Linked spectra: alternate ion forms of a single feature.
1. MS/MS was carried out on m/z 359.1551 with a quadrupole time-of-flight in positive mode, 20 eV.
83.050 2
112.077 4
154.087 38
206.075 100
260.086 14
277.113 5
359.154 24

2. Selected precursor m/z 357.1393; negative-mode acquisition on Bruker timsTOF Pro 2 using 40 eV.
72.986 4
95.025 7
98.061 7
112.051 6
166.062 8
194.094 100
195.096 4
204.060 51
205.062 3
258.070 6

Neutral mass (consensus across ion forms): 358.1478 from 359.1551 as [M+H]+; 358.1466 from 357.1393 as [M-H]-
{"formula": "C18H22N4O2S", "fragments": "from the [M+H]+ precursor, 277.113 C13H17N4OS+; 260.086 C13H14N3OS+; 206.075 C10H12N3S+; 154.087 C8H12NO2+; 112.077 C6H10NO+", "smiles": "Cc1ccc(Cc2nnc(NC(=O)CCNC(=O)C3CCC3)s2)cc1", "name": "3-(cyclobutylformamido)-N-{5-[(4-methylphenyl)methyl]-1,3,4-thiadiazol-2-yl}propanamide"}
